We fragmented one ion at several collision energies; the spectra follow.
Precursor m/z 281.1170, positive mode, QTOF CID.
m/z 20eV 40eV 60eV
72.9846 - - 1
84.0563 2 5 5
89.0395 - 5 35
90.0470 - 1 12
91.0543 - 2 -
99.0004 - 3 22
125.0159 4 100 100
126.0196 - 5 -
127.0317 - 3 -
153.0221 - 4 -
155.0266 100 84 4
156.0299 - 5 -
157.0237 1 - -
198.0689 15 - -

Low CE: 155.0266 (C8H8ClO+) most intense. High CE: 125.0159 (C7H6Cl+) most intense.
- What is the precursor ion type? [M+H]+
- Assign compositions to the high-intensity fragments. 198.0689 C10H13ClNO+; 155.0266 C8H8ClO+; 125.0159 C7H6Cl+; 99.0004 C5H4Cl+; 90.0470 C7H6+; 89.0395 C7H5+
- Proposed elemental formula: C13H17ClN4O
- Any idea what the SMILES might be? COc1cc(Cl)ccc1CNC(C)c1ncnn1C
